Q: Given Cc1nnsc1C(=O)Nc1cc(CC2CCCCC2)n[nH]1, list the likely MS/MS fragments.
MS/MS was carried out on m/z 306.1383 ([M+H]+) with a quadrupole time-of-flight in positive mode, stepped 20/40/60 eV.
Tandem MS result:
98.990:5 110.036:4 122.035:4 127.033:4 133.064:4 163.074:4 182.039:7 190.134:3 206.129:40 216.150:22 220.145:5 222.107:3 244.145:7 246.160:3 250.137:5 278.133:100
